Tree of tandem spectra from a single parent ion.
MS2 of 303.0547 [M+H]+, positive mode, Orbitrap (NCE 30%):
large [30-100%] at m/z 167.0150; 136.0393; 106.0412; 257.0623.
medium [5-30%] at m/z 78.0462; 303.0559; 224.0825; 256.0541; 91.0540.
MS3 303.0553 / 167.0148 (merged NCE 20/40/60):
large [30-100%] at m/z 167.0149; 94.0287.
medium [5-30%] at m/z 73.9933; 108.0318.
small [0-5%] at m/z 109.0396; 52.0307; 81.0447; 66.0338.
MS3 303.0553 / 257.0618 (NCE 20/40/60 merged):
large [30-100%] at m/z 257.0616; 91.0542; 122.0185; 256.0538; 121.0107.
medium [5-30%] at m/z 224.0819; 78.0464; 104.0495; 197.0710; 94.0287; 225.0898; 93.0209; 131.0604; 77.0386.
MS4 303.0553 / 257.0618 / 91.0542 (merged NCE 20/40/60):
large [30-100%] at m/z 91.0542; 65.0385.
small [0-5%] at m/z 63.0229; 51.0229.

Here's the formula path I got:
C13H11N4O3S+, minus C7H6NO2 gives C6H5N3OS+
C13H11N4O3S+, minus NO2 gives C13H11N3OS+, minus C6H4N3OS gives C7H7+
Formula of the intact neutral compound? C13H10N4O3S
Best-matching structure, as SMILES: O=[N+]([O-])c1ccc(CSc2n[nH]c(-c3ccco3)n2)cc1
